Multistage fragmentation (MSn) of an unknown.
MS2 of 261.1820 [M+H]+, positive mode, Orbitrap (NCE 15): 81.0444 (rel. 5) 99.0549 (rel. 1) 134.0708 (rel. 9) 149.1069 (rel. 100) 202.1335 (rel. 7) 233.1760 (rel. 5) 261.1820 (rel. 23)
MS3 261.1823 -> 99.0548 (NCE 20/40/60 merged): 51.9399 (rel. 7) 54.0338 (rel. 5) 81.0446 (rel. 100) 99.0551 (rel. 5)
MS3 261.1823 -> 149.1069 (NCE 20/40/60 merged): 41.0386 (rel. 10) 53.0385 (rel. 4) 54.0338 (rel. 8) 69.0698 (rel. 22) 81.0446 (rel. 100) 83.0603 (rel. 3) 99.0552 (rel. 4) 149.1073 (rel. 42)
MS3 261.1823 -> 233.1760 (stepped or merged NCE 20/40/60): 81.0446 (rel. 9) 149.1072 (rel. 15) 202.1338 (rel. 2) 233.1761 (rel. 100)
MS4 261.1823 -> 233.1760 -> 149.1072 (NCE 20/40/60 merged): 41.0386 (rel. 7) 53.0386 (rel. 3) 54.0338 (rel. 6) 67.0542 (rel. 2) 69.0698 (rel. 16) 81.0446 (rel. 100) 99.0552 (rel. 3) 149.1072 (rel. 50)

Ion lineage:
C13H21N6+ -(C4H8N4)-> C9H13N2+
C13H21N6+ -(N2)-> C13H21N4+ -(C4H8N2)-> C9H13N2+
Which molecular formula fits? C13H20N6. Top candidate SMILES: CNCc1cn(Cc2ccn(C3CCCC3)n2)nn1.
